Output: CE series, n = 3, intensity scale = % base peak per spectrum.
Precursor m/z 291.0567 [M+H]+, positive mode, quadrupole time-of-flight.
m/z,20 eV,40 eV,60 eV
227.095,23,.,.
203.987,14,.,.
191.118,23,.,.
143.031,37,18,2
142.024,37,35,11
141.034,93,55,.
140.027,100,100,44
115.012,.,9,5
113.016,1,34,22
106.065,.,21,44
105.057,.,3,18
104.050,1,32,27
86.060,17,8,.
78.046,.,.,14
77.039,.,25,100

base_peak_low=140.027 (C7H7ClN+); base_peak_high=77.039 (C6H5+)
Formula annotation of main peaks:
203.987 C7H7ClNO2S+; 140.027 C7H7ClN+; 113.016 C6H6Cl+; 106.065 C7H8N+; 105.057 C7H7N+; 104.050 C7H6N+; 86.060 C4H8NO+; 77.039 C6H5+
Which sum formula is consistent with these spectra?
C11H15ClN2O3S
Enter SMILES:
Cc1ccc(NS(=O)(=O)N2CCOCC2)cc1Cl
